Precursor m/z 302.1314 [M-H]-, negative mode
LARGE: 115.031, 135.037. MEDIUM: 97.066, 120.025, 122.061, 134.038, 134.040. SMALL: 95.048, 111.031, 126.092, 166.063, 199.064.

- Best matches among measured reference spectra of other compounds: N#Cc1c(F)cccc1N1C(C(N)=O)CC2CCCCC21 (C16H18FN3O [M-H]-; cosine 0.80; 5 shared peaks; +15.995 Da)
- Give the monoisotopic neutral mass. 303.1383
- Formula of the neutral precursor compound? C16H18FN3O2
- Any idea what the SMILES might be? CNC(=O)C12CCOCC1CN(c1cccc(F)c1C#N)C2
- Instrument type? Bruker timsTOF Pro 2
- Energy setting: 60 eV
- Collision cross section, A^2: 171.6
